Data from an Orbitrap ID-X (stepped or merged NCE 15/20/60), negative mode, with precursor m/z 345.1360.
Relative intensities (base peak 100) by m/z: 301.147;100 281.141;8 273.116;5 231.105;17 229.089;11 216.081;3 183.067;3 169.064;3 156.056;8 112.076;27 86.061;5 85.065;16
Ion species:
[M-H]-
Exact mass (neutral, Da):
346.1441
Formula, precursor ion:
C17H18FN4O3-
Determine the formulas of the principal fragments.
301.147 C16H18FN4O-; 281.141 C16H17N4O-; 231.105 C12H12FN4-; 229.089 C12H10FN4-; 112.076 C6H10NO-
m/z 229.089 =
C12H10FN4-
Detected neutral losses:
CO2 (carbon dioxide) to 301.147
Neutral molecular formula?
C17H19FN4O3
Calculate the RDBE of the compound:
10
Which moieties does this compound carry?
carboxylic acid, amide, benzene ring, aryl fluoride
Proposed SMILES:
CC(C)(C(=O)O)C(=O)N1CCn2c(Cc3ccccc3F)nnc2C1
